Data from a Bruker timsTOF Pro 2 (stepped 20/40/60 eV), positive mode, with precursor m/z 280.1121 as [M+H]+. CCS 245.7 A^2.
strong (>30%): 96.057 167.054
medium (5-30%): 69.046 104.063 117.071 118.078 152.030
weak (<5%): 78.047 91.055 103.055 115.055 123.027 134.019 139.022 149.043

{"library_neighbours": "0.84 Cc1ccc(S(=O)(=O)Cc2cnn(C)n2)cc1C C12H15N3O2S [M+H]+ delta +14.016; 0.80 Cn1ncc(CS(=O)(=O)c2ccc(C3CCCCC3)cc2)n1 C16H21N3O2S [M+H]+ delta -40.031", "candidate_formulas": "C13H17N3O2S (+2.4 ppm), C10H16ClF2N5 (-5.0 ppm), C8H18ClN7S (+5.5 ppm), C6H17F3N5O2P (-8.5 ppm); 24 CHNOPSFCl formulas within 10 ppm", "formula": "C13H17N3O2S", "fragments": "167.054 C9H11OS+; 118.078 C9H10+; 117.071 C9H9+; 104.063 C8H8+; 96.057 C4H6N3+", "smiles": "CC(C)c1ccc(S(=O)(=O)Cc2cnn(C)n2)cc1"}
